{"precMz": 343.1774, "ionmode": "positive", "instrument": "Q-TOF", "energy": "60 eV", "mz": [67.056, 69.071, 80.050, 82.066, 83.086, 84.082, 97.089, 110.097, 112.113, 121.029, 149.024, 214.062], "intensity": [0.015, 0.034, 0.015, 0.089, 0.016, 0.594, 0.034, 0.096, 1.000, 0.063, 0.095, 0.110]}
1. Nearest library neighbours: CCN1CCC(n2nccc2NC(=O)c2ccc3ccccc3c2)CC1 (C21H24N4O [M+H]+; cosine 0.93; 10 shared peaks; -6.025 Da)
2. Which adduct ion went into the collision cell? [M+H]+
3. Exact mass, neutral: 342.1692
4. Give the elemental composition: C18H22N4O3
5. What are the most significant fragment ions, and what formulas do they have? 214.062 C11H8N3O2+; 149.024 C8H5O3+; 121.029 C7H5O2+; 112.113 C7H14N+; 110.097 C7H12N+; 84.082 C5H10N+; 82.066 C5H8N+; 69.071 C5H9+
6. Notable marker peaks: 84.082 = tetrahydropyridinium (piperidine type)
7. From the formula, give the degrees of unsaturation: 10
8. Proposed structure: CCN1CCC(n2nccc2NC(=O)c2cccc(C(=O)O)c2)CC1
